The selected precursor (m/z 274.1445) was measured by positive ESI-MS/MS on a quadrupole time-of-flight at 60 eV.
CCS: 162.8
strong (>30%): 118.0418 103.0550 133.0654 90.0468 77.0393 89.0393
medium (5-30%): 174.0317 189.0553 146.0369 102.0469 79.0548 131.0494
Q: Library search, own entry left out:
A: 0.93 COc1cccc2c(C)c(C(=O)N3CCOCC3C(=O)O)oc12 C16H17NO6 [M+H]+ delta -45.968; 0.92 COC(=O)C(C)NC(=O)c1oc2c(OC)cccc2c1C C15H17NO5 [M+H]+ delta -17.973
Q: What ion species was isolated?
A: [M+H]+
Q: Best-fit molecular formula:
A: C16H19NO3
Q: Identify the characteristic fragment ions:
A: 77.0393 = phenyl
Q: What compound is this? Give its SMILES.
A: CCC1CN(C(=O)c2oc3c(OC)cccc3c2C)C1
